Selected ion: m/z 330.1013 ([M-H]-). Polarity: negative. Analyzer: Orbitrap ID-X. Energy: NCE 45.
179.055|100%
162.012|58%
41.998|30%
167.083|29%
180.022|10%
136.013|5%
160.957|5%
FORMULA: C17H18ClN3O2
FRAGMENTS: 167.083 C8H11N2O2-, 162.012 C9H5ClN-, 41.998 CNO-
GROUPS: amide, benzene ring, pyridine, aryl chloride
SMILES: c1(Cl)ccc(C(=O)NC2(C(N)=O)CCCCC2)c2cccnc12
